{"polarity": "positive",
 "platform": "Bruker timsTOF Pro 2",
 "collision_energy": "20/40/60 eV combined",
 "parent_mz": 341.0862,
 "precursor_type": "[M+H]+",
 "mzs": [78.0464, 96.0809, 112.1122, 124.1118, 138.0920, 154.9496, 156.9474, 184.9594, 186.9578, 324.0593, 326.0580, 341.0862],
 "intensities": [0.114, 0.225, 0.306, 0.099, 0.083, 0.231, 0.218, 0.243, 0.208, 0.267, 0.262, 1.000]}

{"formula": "C15H21BrN2O2", "name": "1-[3-(1-aminoethyl)piperidin-1-yl]-2-(3-bromophenoxy)ethan-1-one", "smiles": "CC(N)C1CCCN(C(=O)COc2cccc(Br)c2)C1"}
